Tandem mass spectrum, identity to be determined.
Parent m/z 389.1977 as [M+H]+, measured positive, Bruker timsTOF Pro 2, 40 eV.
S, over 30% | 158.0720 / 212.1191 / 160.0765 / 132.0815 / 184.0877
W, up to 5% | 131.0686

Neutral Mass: 388.1899
Precursor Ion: C23H25N4O2+
Fragments: 212.1191 C13H14N3+; 184.0877 C11H10N3+; 160.0765 C10H10NO+; 158.0720 C9H8N3+; 132.0815 C9H10N+
Formula: C23H24N4O2
Rdbe: 14
Groups: ester, aniline nitrogen, benzene ring, piperidine
Name: 1-(phthalazin-1-yl)piperidin-4-yl 1-methyl-2,3-dihydro-1H-indole-6-carboxylate
Smiles: C1CN(c2nncc3ccccc23)CCC1OC(=O)c1ccc2c(c1)N(C)CC2
